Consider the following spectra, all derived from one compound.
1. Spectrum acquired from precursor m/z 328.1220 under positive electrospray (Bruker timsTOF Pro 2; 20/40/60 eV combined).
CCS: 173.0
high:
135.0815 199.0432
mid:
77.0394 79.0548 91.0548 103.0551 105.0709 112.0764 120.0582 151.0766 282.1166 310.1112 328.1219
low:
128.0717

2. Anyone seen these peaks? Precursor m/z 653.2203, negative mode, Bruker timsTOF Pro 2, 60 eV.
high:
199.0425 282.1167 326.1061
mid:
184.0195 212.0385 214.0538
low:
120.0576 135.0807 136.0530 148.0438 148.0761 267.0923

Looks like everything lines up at 327.1147 from 328.1220 as [M+H]+; 327.1138 from 653.2203 as [2M-H]- neutral.
- Formula: C15H21NO5S
- Assign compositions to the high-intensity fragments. from the [M+H]+ precursor, 199.0432 C9H11O3S+; 135.0815 C9H11O+; 112.0764 C6H10NO+; 105.0709 C8H9+; 91.0548 C7H7+
- Molecule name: 1-(4-methoxy-2,5-dimethylbenzenesulfonyl)piperidine-4-carboxylic acid
- Structure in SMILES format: COc1cc(C)c(S(=O)(=O)N2CCC(C(=O)O)CC2)cc1C
